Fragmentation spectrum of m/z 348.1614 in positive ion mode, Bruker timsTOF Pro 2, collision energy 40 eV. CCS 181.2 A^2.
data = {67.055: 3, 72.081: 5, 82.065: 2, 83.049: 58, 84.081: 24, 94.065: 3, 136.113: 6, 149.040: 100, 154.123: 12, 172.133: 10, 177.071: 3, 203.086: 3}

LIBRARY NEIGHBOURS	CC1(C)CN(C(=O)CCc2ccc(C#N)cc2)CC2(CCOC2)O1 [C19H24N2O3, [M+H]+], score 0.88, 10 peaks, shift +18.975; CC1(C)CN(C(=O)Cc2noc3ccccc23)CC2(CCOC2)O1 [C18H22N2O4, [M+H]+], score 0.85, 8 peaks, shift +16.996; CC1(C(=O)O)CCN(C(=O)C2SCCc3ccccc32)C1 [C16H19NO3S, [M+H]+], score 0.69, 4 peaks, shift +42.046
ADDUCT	[M+H]+
FORMULA	C19H22FNO4
GROUPS	amide, benzene ring, morpholine, furan, aryl fluoride
SMILES	CC1(C)CN(C(=O)Cc2coc3cc(F)ccc23)CC2(CCOC2)O1
